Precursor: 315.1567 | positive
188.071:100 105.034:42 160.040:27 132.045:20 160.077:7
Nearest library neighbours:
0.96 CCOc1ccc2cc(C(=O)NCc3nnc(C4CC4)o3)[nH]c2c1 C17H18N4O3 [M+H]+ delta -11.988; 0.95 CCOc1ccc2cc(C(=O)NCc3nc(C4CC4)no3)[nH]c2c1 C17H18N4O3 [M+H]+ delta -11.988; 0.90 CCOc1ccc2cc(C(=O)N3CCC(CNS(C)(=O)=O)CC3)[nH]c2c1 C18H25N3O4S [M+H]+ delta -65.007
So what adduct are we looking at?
[M+H]+
Determine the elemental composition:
C15H18N6O2
Which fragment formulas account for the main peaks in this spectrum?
188.071 C11H10NO2+; 160.040 C9H6NO2+; 132.045 C8H6NO+
Compound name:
6-ethoxy-N-[1-(1-methyl-1H-1,2,3,4-tetrazol-5-yl)ethyl]-1H-indole-2-carboxamide
Candidate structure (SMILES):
CCOc1ccc2cc(C(=O)NC(C)c3nnnn3C)[nH]c2c1
MS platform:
Bruker timsTOF Pro 2
Energy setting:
stepped 20/40/60 eV
CCS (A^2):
182.0
